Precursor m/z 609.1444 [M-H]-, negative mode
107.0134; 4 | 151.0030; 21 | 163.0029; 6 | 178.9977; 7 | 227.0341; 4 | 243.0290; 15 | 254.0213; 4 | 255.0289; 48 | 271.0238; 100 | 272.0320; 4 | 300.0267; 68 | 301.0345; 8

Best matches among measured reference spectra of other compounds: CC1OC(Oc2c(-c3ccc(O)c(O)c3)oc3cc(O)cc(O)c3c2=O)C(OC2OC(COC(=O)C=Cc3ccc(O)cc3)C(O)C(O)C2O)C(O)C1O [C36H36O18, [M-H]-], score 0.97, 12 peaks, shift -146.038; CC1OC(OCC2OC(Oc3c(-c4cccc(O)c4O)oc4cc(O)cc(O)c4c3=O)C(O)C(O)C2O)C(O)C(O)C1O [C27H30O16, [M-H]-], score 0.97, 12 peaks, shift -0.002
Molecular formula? C27H30O16
What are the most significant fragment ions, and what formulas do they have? 300.0267 C15H8O7-; 271.0238 C14H7O6-; 255.0289 C14H7O5-
Write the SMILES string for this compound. CC1OC(OCC2OC(Oc3c(-c4ccc(O)c(O)c4)oc4cc(O)cc(O)c4c3=O)C(O)C(O)C2O)C(O)C(O)C1O
Any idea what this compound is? RUTIN
Which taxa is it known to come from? Hypericum perforatum, Styphnolobium japonicum, Vitis vinifera and 667 more
Which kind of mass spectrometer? Orbitrap ID-X
Which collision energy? 60% (normalized)
